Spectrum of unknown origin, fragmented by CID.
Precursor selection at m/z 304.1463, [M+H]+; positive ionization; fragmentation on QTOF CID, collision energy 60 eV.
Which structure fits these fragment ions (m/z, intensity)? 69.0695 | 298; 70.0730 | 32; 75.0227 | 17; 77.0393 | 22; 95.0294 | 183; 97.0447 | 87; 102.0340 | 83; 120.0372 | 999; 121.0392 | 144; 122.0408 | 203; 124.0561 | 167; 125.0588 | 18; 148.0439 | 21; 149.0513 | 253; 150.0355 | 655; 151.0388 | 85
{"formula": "C16H18FN3O2", "smiles": "Cc1nc(C(NC(=O)C2CCCC2)c2ccccc2F)no1"}
